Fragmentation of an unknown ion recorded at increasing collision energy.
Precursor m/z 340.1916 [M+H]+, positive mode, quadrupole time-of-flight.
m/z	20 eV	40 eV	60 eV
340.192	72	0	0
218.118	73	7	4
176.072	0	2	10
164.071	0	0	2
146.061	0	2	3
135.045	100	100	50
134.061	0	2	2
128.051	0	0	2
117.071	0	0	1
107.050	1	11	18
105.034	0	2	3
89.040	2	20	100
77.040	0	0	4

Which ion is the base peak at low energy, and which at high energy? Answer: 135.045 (C8H7O2+) and 89.040 (C7H5+), respectively.
What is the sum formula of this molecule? C21H25NO3. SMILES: Cc1cccc(C)c1OC1CCN(C(=O)c2cccc(CO)c2)CC1. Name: {3-[4-(2,6-dimethylphenoxy)piperidine-1-carbonyl]phenyl}methanol.
